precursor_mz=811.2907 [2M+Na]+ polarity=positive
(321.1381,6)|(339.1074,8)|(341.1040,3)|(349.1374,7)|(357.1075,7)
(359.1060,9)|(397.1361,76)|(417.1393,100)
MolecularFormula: C20H21F3N2O3. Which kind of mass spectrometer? Bruker timsTOF Pro 2. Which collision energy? 60 eV. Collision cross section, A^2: 253.8.
